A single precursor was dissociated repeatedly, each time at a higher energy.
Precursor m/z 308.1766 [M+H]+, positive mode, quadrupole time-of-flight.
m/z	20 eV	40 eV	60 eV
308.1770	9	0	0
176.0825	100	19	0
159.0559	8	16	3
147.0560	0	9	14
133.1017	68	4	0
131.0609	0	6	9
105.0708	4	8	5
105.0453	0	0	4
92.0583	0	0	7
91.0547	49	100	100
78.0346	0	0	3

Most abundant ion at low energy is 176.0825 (C9H10N3O+); at high energy it is 91.0547 (C7H7+).
1. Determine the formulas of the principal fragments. 176.0825 C9H10N3O+, 159.0559 C9H7N2O+, 147.0560 C8H7N2O+, 133.1017 C10H13+, 91.0547 C7H7+
2. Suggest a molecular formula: C19H21N3O
3. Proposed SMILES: CC(C)C(NCc1cc(=O)n2ccccc2n1)c1ccccc1
